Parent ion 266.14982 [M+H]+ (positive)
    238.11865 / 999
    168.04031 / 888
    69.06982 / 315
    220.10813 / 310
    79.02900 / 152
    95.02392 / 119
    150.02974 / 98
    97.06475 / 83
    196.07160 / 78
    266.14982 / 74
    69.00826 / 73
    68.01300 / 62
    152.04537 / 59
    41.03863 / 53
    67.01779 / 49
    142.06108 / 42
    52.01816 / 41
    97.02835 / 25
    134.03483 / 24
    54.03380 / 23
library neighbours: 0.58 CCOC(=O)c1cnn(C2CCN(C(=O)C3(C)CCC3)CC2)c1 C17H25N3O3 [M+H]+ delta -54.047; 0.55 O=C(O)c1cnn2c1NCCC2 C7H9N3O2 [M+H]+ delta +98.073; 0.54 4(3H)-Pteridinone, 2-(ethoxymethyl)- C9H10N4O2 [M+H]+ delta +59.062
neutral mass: 265.1426
candidate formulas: C13H19N3O3 (-0.4 ppm), C8H20ClN7O (+2.9 ppm), C7H20N7O2P (+3.5 ppm), C10H20FN3O4 (-4.7 ppm); 5 CHNOPSFCl formulas within 5 ppm
formula: C13H19N3O3
fragments: 238.11865 C11H16N3O3+, 220.10813 C11H14N3O2+, 168.04031 C6H6N3O3+, 150.02974 C6H4N3O2+, 97.06475 C6H9O+, 95.02392 C4H3N2O+, 79.02900 C4H3N2+, 69.06982 C5H9+
neutral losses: C2H4 (ethylene) to 238.11865, C2H6O (ethanol) to 220.10813
smiles: CCOC(=O)c1[nH]nc(NC(=O)C(C)C2CC2)c1C
instrument: Orbitrap ID-X, MSn scans merged into one pseudo-MS2
collision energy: merged NCE 20/30/40/60
